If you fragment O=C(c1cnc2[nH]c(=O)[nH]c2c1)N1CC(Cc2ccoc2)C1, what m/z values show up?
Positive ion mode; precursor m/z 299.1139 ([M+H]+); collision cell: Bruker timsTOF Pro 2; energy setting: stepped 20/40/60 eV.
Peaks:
intense (> 30 %): 162.0305
moderate (5–30 %): 134.0354,299.1147,107.0243,79.0299,106.0405,121.0652
faint (≤ 5 %): 77.0394,91.0548,93.0703,179.0572
Ion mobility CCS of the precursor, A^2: 172.3
